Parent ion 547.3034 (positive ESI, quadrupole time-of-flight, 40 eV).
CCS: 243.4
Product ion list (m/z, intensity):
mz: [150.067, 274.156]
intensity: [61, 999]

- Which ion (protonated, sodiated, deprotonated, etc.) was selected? [2M+H]+
- Neutral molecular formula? C15H19N3O2
- Write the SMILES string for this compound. O=C(CC1CCCCC1)Nc1ccc2[nH]c(=O)[nH]c2c1
